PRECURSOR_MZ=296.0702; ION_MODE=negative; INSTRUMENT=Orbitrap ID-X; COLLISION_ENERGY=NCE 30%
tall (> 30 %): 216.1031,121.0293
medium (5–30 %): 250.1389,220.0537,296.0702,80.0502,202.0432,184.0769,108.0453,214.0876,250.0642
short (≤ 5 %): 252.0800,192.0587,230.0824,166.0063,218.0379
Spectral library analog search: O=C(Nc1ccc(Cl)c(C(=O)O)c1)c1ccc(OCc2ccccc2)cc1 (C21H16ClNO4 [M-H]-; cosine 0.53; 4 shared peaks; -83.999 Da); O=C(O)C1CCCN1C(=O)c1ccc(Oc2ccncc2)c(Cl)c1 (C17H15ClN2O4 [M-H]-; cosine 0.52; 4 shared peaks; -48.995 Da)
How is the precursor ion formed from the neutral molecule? [M-H]-
Formula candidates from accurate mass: C9H13F2N3O6 (+0.8 ppm), C11H17ClFNO5 (-1.5 ppm), C14H16ClNO4 (+2.3 ppm); 22 CHNOPSFCl formulas within 5 ppm
What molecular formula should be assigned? C14H16ClNO4
How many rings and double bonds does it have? 7
Translate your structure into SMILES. COC1CCN(C(=O)c2ccc(C(=O)O)cc2Cl)CC1
